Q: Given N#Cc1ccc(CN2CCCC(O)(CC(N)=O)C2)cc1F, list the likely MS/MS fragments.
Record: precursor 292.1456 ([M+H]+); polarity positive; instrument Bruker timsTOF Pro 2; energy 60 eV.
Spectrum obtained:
msms:
  - [96.0812, 3, "C6H10N+"]
  - [107.0295, 45, "C7H4F+"]
  - [108.0248, 5]
  - [134.0405, 100, "C8H5FN+"]
CCS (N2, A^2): 169.4
